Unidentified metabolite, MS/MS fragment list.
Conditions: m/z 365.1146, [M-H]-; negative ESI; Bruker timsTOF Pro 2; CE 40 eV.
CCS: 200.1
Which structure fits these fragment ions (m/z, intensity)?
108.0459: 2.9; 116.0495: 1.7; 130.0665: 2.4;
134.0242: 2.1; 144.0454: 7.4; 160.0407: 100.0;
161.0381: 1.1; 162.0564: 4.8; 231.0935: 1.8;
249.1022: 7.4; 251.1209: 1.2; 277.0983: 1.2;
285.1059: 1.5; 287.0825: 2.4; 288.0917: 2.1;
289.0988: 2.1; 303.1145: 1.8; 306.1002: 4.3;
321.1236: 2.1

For [M-H]- the neutral molecule weighs 365.1146 + 1.0073 = 366.1219.
Against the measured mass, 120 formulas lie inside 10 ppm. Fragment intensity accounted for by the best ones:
C12H20ClFN6O4 0.0 ppm, 100%
C11H20FN6O5P +0.5 ppm, 100%
C20H18N2O5 +0.8 ppm, 100%
C10H16F2N8O5 +1.9 ppm, 100%
Fragment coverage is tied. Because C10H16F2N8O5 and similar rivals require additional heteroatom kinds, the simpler C20H18N2O5 is chosen (+0.8 ppm; RDBE 13).
Fragment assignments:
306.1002 C18H14N2O3-, loss of C2H3O2
249.1022 C16H13N2O-, loss of C4H4O4
162.0564 C9H8NO2-, loss of C11H9NO3
160.0407 C9H6NO2-, loss of C11H11NO3
144.0454 C9H6NO-, loss of C11H11NO4
The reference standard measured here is 2-(2-methyl-3-oxo-3,4-dihydro-2H-1,4-benzoxazine-8-carbonyl)-1,2,3,4-tetrahydroisoquinoline-5-carboxylic acid, C20H18N2O5, CC1Oc2c(cccc2C(=O)N2CCc3c(cccc3C(=O)O)C2)NC1=O.
